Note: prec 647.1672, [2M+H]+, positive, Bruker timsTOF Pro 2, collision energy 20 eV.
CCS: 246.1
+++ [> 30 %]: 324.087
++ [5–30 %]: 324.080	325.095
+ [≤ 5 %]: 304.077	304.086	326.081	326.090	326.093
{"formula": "C16H15F2NO2S", "fragments": "324.087 C16H16F2NO2S+", "rdbe": "9"}
